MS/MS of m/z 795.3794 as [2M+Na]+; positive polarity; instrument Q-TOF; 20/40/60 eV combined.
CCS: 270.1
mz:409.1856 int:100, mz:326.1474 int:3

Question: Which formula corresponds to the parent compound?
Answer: C20H26N4O4
Question: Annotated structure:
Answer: Cc1cc(C2CCCN2CC(=O)N(CCC(N)=O)c2ccccc2OC)on1
